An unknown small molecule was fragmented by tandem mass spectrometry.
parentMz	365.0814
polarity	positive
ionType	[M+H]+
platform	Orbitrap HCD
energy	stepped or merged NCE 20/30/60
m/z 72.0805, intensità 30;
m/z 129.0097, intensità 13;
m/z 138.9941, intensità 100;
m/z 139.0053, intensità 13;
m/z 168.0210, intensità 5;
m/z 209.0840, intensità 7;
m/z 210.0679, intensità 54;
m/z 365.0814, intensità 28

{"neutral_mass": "364.0745", "precursor_ion": "C18H19Cl2N2O2+", "fragments": "210.0679 C11H13ClNO+; 209.0840 C11H14ClN2+; 168.0210 C8H7ClNO+; 138.9941 C7H4ClO+; 72.0805 C4H10N+", "formula": "C18H18Cl2N2O2", "rdbe": "10", "groups": "amide; benzene ring; aryl chloride", "name": "3-chloro-N-[4-[(3-chlorobenzoyl)amino]butyl]benzamide", "smiles": "O=C(NCCCCNC(=O)c1cccc(Cl)c1)c1cccc(Cl)c1"}
